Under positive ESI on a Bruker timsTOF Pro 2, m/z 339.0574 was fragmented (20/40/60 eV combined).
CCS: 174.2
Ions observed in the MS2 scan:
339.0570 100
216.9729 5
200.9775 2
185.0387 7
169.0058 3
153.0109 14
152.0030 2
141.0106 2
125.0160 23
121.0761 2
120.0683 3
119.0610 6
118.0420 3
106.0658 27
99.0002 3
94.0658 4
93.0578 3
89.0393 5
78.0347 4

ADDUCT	[M+H]+
FORMULA	C15H15ClN2O3S
SMILES	O=S(=O)(NCCc1ccccn1)c1cc(Cl)cc2c1OCC2
